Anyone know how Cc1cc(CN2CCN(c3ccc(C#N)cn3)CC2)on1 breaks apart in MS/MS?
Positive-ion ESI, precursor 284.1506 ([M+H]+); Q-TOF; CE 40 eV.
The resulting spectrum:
1) 96.0453, 17 "C5H6NO+"
2) 103.0299, 17 "C6H3N2+"
3) 119.0613, 9 "C7H7N2+"
4) 120.0568, 12 "C6H6N3+"
5) 130.0407, 5 "C7H4N3+"
6) 144.0569, 10 "C8H6N3+"
7) 146.0721, 88 "C8H8N3+"
8) 157.0640, 5
9) 170.0720, 4 "C10H8N3+"
10) 172.0875, 100 "C10H10N3+"
11) 186.0909, 5
12) 201.1144, 6 "C11H13N4+"
